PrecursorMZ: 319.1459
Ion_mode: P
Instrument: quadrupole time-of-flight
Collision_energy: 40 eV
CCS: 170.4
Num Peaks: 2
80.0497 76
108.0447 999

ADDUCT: [M+H]+
FORMULA: C17H19FN2O3
GROUPS: amide; benzene ring; aryl fluoride
SMILES: Cn1cccc1C(=O)Nc1cc(F)ccc1OCC1CCCO1
